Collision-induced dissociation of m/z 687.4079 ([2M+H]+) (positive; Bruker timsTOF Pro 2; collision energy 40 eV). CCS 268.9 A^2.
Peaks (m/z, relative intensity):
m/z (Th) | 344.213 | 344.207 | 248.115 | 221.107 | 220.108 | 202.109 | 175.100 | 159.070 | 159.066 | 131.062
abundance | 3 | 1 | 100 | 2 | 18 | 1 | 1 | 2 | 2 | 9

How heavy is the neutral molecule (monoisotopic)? 343.2008
Looking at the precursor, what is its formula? C36H51N10O4+
Interpreted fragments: 248.115 C11H14N5O2+
Note: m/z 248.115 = C11H14N5O2+
Identify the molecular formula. C18H25N5O2
Calc. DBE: 9
Detected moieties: amide; benzene ring
Predicted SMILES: CC(OC1CCCCCC1)C(=O)NCc1ccc(-c2nnn[nH]2)cc1
